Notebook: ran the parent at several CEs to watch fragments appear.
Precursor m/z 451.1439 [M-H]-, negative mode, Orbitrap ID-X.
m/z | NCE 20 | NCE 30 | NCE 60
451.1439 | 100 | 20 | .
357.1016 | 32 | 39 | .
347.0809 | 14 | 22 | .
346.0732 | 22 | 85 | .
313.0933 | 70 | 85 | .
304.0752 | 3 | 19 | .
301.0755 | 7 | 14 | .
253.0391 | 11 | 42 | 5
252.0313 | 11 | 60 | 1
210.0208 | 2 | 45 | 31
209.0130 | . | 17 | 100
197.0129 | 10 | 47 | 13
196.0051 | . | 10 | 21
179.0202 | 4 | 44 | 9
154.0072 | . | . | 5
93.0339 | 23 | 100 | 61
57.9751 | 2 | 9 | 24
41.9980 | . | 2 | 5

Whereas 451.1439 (C23H23N4O4S-) is the most intense fragment under gentle conditions, 209.0130 (C7H5N4O2S-) prevails under harsh ones.
{"fragments": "357.1016 C17H17N4O3S-; 347.0809 C15H15N4O4S-; 346.0732 C15H14N4O4S-; 313.0933 C15H13N4O4-; 301.0755 C14H13N4O2S-; 253.0391 C9H9N4O3S-; 209.0130 C7H5N4O2S-; 197.0129 C6H5N4O2S-", "formula": "C23H24N4O4S", "name": "7-(2-hydroxy-3-phenoxypropyl)-3-methyl-8-[(2-phenylethyl)sulfanyl]-3,7-dihydro-1H-purine-2,6-dione", "smiles": "Cn1c(=O)[nH]c(=O)c2c1nc(SCCc1ccccc1)n2CC(O)COc1ccccc1"}
